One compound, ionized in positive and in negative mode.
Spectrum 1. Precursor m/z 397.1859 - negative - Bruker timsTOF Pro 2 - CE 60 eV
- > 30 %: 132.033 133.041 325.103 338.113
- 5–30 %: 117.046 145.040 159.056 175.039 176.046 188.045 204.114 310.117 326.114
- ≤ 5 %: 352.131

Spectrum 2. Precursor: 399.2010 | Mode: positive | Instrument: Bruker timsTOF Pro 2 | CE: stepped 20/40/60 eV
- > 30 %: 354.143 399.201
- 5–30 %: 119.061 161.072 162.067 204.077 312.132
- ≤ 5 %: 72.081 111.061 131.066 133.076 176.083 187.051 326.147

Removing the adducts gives 398.1932 from 397.1859 as [M-H]-, 398.1937 from 399.2010 as [M+H]+.
formula: C19H25F3N4O2
fragments: from the [M+H]+ precursor, 354.143 C17H19F3N3O2+; 312.132 C15H17F3N3O+; 204.077 C10H10N3O2+; 133.076 C8H9N2+; 119.061 C7H7N2+
smiles: N(C(=O)c1ccc2[nH]c(=O)n(CCN(C)C)c2c1)C1CCC(C(F)(F)F)CC1
